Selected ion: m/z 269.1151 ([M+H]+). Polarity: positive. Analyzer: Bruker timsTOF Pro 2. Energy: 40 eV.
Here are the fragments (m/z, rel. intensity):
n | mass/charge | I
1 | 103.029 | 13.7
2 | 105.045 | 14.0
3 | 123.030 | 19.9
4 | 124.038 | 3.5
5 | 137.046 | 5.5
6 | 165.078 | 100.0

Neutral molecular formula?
C13H12N6O
Proposed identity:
5-cyano-N-{5H,6H,7H,8H-[1,2,4]triazolo[4,3-a]pyridin-3-yl}pyridine-2-carboxamide
Structure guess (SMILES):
N#Cc1ccc(C(=O)Nc2nnc3n2CCCC3)nc1
